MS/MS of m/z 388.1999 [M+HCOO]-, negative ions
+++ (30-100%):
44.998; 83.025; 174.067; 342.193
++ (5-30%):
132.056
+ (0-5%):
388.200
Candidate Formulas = C12H31Cl2N7 (-0.3 ppm), C18H25N5O2 (+2.5 ppm), C14H30FNO7 (+3.1 ppm), C12H27F2N5O4 (-4.1 ppm), C10H29N7O4S (+4.4 ppm); 14 CHNOPSFCl formulas within 5 ppm
Formula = C18H25N5O2
Fragments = 342.193 C18H24N5O2-, 174.067 C9H8N3O-, 132.056 C7H6N3-, 83.025 C3H3N2O-
Smiles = c1c(NC(=O)NCCC2CCN(C)CC2)cccc1-c1noc(C)n1
Instrument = Orbitrap ID-X
Collision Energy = NCE 15/20/60 merged
